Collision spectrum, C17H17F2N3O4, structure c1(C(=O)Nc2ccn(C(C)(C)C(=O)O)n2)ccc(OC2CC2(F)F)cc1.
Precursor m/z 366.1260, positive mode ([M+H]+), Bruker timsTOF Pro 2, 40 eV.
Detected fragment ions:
"mass/charge","norm. int."
"320.122","28"
"302.111","45"
"298.119","20"
"280.090","22"
"270.124","83"
"262.079","54"
"252.114","41"
"230.093","53"
"212.083","26"
"197.041","100"
"186.067","17"
"150.067","17"
"147.045","42"
"121.029","46"
"110.036","33"
"77.021","18"
